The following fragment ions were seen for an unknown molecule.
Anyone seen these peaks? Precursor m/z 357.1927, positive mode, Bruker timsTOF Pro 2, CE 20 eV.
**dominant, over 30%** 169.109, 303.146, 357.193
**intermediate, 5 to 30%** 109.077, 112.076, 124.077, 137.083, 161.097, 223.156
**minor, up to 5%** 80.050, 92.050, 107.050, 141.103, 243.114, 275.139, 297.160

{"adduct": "[M+H]+", "formula": "C19H24N4O3", "smiles": "CC=CCOc1cccc(CC(=O)N2CC(OC)C(c3c[nH]nn3)C2)c1"}
